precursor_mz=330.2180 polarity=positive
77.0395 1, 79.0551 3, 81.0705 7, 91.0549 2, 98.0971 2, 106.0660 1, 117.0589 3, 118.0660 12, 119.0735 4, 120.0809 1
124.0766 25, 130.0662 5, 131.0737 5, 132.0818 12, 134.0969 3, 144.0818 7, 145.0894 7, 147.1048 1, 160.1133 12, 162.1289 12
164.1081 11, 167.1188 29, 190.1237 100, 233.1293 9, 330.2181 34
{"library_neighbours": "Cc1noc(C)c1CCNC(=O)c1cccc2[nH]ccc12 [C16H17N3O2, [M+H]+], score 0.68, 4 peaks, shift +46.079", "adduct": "[M+H]+", "neutral_mass": "329.2103", "formula": "C19H27N3O2", "smiles": "CC(NC(=O)N1CCCC2CC21)c1ccccc1N1CCOCC1", "instrument": "Bruker timsTOF Pro 2", "collision_energy": "stepped 20/40/60 eV", "ccs": "179.4"}
